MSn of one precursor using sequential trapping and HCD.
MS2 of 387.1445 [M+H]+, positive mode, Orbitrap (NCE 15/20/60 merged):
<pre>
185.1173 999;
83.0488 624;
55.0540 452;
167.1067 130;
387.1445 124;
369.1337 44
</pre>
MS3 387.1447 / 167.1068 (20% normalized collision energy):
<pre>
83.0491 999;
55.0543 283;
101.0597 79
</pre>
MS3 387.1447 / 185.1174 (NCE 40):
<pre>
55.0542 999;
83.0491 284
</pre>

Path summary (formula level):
C21H23O7+, minus C11H8O5 gives C10H15O2+
C21H23O7+, minus C11H6O4 gives C10H17O3+
formula	C21H22O7
class	Phenylpropanoids and polyketides > Coumarins and derivatives > Furanocoumarins
np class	Shikimates and Phenylpropanoids > Coumarins
smiles	CC=C(C)C(=O)OC(COc1c2ccoc2cc2oc(=O)ccc12)C(C)(C)O
name	Ostruthol
